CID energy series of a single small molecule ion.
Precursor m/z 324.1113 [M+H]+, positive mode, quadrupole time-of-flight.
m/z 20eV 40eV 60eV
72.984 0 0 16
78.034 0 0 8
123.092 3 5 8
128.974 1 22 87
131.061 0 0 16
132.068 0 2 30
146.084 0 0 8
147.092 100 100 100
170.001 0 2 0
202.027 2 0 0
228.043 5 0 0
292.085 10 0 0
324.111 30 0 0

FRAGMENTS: 147.092 C9H11N2+, 132.068 C8H8N2+, 131.061 C8H7N2+, 128.974 C5H2ClO2+, 72.984 C3H2Cl+
FORMULA: C15H18ClN3O3
SMILES: COC1CC(c2nc(C)c(C)[nH]2)N(C(=O)c2ccc(Cl)o2)C1
